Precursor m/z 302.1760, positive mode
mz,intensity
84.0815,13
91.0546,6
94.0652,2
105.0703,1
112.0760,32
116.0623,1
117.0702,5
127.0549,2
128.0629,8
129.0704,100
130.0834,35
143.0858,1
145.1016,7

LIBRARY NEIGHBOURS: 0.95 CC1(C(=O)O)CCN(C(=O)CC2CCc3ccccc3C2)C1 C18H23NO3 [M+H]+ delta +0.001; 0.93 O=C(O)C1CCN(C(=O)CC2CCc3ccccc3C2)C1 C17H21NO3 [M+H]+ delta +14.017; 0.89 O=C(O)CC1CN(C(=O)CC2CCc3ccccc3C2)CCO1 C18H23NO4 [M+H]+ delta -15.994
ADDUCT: [M+H]+
NEUTRAL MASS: 301.1678
CANDIDATE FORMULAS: C15H24FNO4 (-0.7 ppm), C11H23N7OS (+0.8 ppm), C18H23NO3 (+3.1 ppm), C8H21F2N7O3 (+4.4 ppm), C11H20FN7O2 (+8.2 ppm); 17 CHNOPSFCl formulas within 10 ppm
FORMULA: C18H23NO3
FRAGMENTS: 145.1016 C11H13+; 129.0704 C10H9+; 128.0629 C10H8+; 117.0702 C9H9+; 112.0760 C6H10NO+; 91.0546 C7H7+; 84.0815 C5H10N+
DIAGNOSTIC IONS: 91.0546 = benzyl/tropylium, 84.0815 = tetrahydropyridinium (piperidine type)
SMILES: O=C(O)C1CCN(C(=O)CC2CCc3ccccc3C2)CC1
INSTRUMENT: Bruker timsTOF Pro 2
COLLISION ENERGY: 40 eV
CCS: 171.9
